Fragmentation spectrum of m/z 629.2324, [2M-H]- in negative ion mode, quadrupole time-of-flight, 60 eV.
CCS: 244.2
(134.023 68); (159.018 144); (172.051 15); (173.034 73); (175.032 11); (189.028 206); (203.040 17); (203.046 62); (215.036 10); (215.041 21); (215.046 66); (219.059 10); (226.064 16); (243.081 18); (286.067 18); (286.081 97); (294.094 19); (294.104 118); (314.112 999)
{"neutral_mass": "315.1195", "formula": "C14H16F3N3O2", "precursor_ion": "C28H31F6N6O4-", "fragments": "314.112 C14H15F3N3O2-, 286.081 C12H11F3N3O2-, 189.028 C7H4F3N2O-, 173.034 C7H4F3N2-", "smiles": "O=C(NC1CN(C(=O)c2c[nH]c(C(F)(F)F)c2)C1)C1CCC1"}
